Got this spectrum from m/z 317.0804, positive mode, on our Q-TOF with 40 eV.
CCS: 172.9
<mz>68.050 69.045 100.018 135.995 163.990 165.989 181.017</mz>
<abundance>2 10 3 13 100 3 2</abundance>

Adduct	[M+H]+
Formula	C15H13ClN4O2
Smiles	N#Cc1ccc(Cl)c(C(=O)NC2CC(O)C2n2cccn2)c1
